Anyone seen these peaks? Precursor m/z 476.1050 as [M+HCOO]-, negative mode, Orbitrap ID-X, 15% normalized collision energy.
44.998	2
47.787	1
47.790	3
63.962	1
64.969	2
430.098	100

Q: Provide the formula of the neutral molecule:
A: C21H22ClN3O3S
Q: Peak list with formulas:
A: 430.098 C21H21ClN3O3S-
Q: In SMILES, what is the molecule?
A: O=C(NCCc1c[nH]c2ccccc12)c1ccc(Cl)c(N2CCCCS2(=O)=O)c1
